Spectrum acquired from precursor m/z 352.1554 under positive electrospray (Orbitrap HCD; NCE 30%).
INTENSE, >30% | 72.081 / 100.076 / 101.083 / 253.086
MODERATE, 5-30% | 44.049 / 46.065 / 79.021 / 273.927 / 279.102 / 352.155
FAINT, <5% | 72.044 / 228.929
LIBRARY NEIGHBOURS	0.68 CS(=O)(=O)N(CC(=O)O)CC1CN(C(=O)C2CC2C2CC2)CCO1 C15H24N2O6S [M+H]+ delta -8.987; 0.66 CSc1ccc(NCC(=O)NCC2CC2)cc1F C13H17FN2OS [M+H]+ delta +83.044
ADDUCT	[M+H]+
NEUTRAL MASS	351.1471
FORMULA	C21H21NO4
SMILES	Cc1ccccc1-c1cc(=O)oc2cc(OC(C)C(=O)N(C)C)ccc12
NAME	IMT1
